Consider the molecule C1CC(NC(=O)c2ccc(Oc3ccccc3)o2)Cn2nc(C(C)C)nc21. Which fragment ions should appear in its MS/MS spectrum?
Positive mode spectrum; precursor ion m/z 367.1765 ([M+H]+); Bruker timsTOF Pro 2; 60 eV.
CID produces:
77.0393=64 C6H5+
78.0343=5 C5H4N+
95.0608=6 C5H7N2+
103.0548=51
110.0718=4 C5H8N3+
122.0721=14 C6H8N3+
125.0954=17
131.0499=83 C9H7O+
138.1035=12 C7H12N3+
146.0719=4 C8H8N3+
148.0878=53 C8H10N3+
149.0950=30
162.1036=9 C9H12N3+
164.1194=78 C9H14N3+
187.0401=100 C11H7O3+
207.1248=10 C10H15N4O+
Ion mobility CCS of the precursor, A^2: 198.0
